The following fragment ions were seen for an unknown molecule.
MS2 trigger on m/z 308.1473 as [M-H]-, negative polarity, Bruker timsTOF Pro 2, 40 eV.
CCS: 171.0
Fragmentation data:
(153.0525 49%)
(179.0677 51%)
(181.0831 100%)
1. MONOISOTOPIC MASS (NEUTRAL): 309.1540
2. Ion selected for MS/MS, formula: C17H20F2NO2-
3. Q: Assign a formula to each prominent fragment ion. 181.0831 C11H11F2-, 179.0677 C11H9F2-, 153.0525 C9H7F2-
4. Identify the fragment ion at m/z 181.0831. C11H11F2-
5. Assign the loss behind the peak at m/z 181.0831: C6H9NO2
6. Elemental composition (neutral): C17H21F2NO2
7. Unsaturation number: 7
8. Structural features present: amide, alcohol, benzene ring, aryl fluoride
9. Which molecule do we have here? 1-(3,5-difluorophenyl)-N-[(1R,2R)-2-hydroxycyclopentyl]cyclopentane-1-carboxamide
10. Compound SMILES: O=C(NC1CCCC1O)C1(c2cc(F)cc(F)c2)CCCC1
